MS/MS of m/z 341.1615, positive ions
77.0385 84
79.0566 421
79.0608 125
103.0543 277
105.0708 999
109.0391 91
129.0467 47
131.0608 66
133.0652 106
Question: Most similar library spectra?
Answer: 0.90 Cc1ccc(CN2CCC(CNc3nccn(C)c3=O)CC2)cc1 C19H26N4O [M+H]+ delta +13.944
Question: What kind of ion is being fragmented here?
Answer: [M+H]+
Question: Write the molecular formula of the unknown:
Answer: C18H20N4O3
Question: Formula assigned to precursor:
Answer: C18H21N4O3+
Question: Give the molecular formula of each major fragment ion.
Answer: 133.0652 C9H9O+, 109.0391 C5H5N2O+, 105.0708 C8H9+, 103.0543 C8H7+, 77.0385 C6H5+
Question: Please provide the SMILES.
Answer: Cc1ccc(CN2C(=O)CCC2C(=O)Nc2c[nH]c(C(N)=O)c2)cc1
Question: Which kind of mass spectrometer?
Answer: Bruker timsTOF Pro 2
Question: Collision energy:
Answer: 60 eV
Question: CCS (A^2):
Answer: 184.4
